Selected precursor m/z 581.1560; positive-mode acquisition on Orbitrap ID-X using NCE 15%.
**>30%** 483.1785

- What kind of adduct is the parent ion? [M+H]+
- Which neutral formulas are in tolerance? C22H34Cl2F4N4OS2 (0.0 ppm), C18H31Cl2F5N4O7 (-0.5 ppm), C23H26FN6O9P (+0.7 ppm), C41H24O2S (-1.7 ppm), C18H35ClFN6O6PS2 (+3.0 ppm); 422 CHNOPSFCl formulas within 5 ppm
- Composition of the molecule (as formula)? C23H26FN6O9P
- Fragment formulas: 483.1785 C23H24FN6O5+
- Number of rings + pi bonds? 14
- What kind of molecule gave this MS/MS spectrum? Benzene and substituted derivatives / Aniline and substituted anilines
- Write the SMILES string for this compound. COc1cc(Nc2ncc(F)c(Nc3ccc4c(n3)N(COP(=O)(O)O)C(=O)C(C)(C)O4)n2)cc(OC)c1OC
- Identify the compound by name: Fostamatinib
